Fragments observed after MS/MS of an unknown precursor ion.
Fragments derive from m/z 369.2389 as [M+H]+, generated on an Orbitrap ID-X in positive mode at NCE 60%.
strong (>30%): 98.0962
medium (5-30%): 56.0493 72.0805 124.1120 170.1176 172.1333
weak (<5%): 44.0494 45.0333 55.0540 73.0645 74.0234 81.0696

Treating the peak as [M+H]+ leaves a neutral of 369.2389 - 1.0073 = 368.2316 Da.
Mass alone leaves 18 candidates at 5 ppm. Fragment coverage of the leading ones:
C12H32N8O3S -0.5 ppm, 100%
C19H32N2O5 +1.4 ppm, 100%
C13H33N6O4P +4.2 ppm, 100%
Fragment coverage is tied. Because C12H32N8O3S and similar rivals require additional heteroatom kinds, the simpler C19H32N2O5 is chosen (+1.4 ppm; RDBE 5).
Major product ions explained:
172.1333 C9H18NO2+, loss of C10H15NO3
170.1176 C9H16NO2+, loss of C10H17NO3
98.0962 C6H12N+, loss of C13H21NO5
72.0805 C4H10N+, loss of C15H23NO5
56.0493 C3H6N+, loss of C16H27NO5
Compound: Perindopril. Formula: C19H32N2O5. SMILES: CCCC(NC(C)C(=O)N1C(C(=O)O)CC2CCCCC21)C(=O)OCC.
Assigned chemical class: Organic acids and derivatives > Carboxylic acids and derivatives > Amino acids, peptides, and analogues
